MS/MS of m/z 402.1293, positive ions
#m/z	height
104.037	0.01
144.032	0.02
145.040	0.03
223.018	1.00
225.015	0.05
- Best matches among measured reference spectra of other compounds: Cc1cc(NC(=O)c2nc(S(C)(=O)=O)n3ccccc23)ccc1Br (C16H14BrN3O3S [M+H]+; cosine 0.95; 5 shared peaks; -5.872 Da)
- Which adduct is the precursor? [M+H]+
- Formula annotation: C20H20FN3O3S
- What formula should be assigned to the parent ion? C20H21FN3O3S+
- Give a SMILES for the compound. CS(=O)(=O)c1nc(C(=O)N2CCCC2Cc2cccc(F)c2)c2ccccn12
- Compound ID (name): 2-[(3-fluorophenyl)methyl]-1-{3-methanesulfonylimidazo[1,5-a]pyridine-1-carbonyl}pyrrolidine
- Which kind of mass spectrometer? Bruker timsTOF Pro 2
- Which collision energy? 40 eV
- Collision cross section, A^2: 187.7
